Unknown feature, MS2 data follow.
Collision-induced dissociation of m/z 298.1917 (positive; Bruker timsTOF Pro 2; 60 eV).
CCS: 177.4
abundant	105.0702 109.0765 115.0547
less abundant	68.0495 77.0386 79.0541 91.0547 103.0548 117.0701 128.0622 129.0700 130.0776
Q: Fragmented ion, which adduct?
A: [M+H]+
Q: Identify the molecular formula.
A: C18H23N3O
Q: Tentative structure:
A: Cc1ccc(C2CCCN2C(=O)Cc2c(C)n[nH]c2C)cc1
